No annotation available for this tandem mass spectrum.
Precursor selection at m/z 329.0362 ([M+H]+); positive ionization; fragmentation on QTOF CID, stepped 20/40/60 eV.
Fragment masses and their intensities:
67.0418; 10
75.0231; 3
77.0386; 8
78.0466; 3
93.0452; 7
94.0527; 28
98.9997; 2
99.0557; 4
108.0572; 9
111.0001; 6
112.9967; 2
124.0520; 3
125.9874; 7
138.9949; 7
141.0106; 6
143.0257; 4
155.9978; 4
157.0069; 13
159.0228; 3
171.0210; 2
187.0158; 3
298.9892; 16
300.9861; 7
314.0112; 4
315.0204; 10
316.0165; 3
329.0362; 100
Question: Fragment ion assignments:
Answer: 315.0204 C12H12ClN2O4S+; 298.9892 C11H8ClN2O4S+; 157.0069 C5H5N2O2S+; 94.0527 C5H6N2+; 77.0386 C6H5+
Question: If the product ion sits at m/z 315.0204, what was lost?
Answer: CH2
Question: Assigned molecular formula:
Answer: C13H13ClN2O4S
Question: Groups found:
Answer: methoxy, aniline nitrogen, sulfonamide, benzene ring, pyridine, aryl chloride
Question: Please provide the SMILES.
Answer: COc1cc(S(=O)(=O)Nc2ccncc2)c(OC)cc1Cl
